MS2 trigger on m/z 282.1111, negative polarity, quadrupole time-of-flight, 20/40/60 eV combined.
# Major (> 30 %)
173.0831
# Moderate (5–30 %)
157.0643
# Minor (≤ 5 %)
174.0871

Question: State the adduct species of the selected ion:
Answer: [M-H]-
Question: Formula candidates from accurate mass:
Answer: C13H13N7O (+0.8 ppm), C10H22FN3OS2 (-1.6 ppm), C15H19F2NS (-7.9 ppm), C17H17NO3 (-8.7 ppm); 26 CHNOPSFCl formulas within 10 ppm
Question: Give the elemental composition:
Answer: C13H13N7O
Question: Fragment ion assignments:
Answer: 173.0831 C9H9N4-
Question: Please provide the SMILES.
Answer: O=C(NCc1nc(-c2ccccc2)n[nH]1)Nc1cn[nH]c1
